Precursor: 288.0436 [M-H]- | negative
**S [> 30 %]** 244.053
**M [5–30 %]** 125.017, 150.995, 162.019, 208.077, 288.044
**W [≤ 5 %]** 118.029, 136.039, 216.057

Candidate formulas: C15H12ClNO3 (+1.1 ppm), C10H13Cl2N5O (+4.0 ppm), C8H8F5N3O3 (+7.9 ppm), C10H9F6NO2 (-9.9 ppm); 51 CHNOPSFCl formulas within 10 ppm. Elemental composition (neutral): C15H12ClNO3. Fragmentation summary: 244.053 C14H11ClNO-; 162.019 C8H4NO3-; 125.017 C7H6Cl-. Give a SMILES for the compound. O=C(Cc1ccccc1Cl)Nc1cccc(C(=O)O)c1. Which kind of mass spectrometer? Bruker timsTOF Pro 2. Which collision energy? 20 eV. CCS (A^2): 168.9.
